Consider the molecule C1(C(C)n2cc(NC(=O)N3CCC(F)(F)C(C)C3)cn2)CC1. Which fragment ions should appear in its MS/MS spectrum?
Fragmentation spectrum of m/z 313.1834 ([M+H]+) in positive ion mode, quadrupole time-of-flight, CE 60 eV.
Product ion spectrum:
```
(110.0353 1000)
(79.0553 344)
(99.0611 184)
(82.0408 155)
(77.0396 116)
(96.0814 99)
(116.0878 72)
(69.0710 70)
(142.0663 49)
(100.0564 49)
(87.0614 44)
```
